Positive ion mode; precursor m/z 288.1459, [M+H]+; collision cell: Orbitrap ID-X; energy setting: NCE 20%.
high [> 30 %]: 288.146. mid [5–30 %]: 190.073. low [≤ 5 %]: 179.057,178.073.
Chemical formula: C14H17N5O2. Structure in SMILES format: Cn1nnc2c(C(=O)N3CCC4(CCOC4)C3)ccnc21.
